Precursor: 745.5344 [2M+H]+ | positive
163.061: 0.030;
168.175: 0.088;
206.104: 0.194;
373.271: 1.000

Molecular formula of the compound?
C20H32N6O
Substructures:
secondary amine; urea; piperazine; pyrimidine
Identify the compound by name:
N-[2-(piperazin-1-yl)pyrimidin-5-yl]-1-(propan-2-yl)-2-azaspiro[3.5]nonane-2-carboxamide
Structure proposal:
C12(CCCCC1)CN(C(=O)Nc1cnc(N3CCNCC3)nc1)C2C(C)C
MS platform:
Bruker timsTOF Pro 2
Which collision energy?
stepped 20/40/60 eV
Collision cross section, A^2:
286.0
